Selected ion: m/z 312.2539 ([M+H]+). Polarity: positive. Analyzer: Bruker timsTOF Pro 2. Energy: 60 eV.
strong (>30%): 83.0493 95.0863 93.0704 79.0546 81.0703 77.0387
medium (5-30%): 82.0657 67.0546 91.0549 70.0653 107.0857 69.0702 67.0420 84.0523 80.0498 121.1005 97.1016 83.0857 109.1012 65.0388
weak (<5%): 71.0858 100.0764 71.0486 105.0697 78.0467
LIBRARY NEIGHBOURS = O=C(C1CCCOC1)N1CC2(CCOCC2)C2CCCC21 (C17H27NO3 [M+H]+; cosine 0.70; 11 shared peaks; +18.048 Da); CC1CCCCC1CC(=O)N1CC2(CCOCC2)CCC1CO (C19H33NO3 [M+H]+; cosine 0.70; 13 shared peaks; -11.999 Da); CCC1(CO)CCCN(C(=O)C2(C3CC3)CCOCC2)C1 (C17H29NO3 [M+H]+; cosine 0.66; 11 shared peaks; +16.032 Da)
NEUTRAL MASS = 311.2460
FORMULA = C18H33NO3
FRAGMENTS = 95.0863 C7H11+; 93.0704 C7H9+; 83.0493 C5H7O+; 81.0703 C6H9+; 79.0546 C6H7+
GROUPS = amide, alcohol
SMILES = CCC(C)(C)C1CCC(CC(=O)NCC2(O)CCOC2)CC1
